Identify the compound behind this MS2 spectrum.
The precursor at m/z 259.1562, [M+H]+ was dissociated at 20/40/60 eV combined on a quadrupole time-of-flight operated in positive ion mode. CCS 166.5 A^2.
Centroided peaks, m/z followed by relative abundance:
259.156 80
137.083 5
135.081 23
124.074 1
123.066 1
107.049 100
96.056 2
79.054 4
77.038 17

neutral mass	258.1481
fragments	137.083 C6H9N4+; 135.081 C9H11O+; 107.049 C7H7O+; 79.054 C6H7+; 77.038 C6H5+
diagnostic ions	107.049 = hydroxybenzyl; 77.038 = phenyl
formula	C14H18N4O
smiles	C1c2nncn2CCN1Cc1ccc(OCC)cc1
